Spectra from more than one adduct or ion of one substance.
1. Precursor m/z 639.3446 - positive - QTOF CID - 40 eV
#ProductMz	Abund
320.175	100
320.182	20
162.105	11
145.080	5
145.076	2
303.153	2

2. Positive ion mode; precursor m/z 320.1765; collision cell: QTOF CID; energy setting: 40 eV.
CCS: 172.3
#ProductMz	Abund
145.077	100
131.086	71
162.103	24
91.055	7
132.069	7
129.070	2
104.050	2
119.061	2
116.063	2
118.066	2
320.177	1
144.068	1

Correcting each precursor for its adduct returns 319.1687 from 639.3446 as [2M+H]+, 319.1692 from 320.1765 as [M+H]+.
Q: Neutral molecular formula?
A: C20H21N3O
Q: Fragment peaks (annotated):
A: from the [M+H]+ precursor, 162.103 C9H12N3+, 145.077 C9H9N2+, 132.069 C8H8N2+, 131.086 C10H11+, 91.055 C7H7+
Q: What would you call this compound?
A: N-(2-{1H-pyrrolo[2,3-b]pyridin-3-yl}ethyl)-1,2,3,4-tetrahydronaphthalene-1-carboxamide
Q: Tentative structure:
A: O=C(NCCc1c[nH]c2ncccc12)C1CCCc2ccccc21
